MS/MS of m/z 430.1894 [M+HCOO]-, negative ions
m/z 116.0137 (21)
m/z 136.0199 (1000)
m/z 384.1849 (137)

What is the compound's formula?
C20H24FN5O2
Which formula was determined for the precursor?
C21H25FN5O4-
Which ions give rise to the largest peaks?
384.1849 C20H23FN5O2-, 136.0199 C7H3FNO-
SMILES:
Cc1c(C(C)NC(=O)N2CCC(Oc3ccc(C#N)cc3F)CC2)cnn1C
Instrument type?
Bruker timsTOF Pro 2
Collision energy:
stepped 20/40/60 eV
CCS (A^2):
205.7
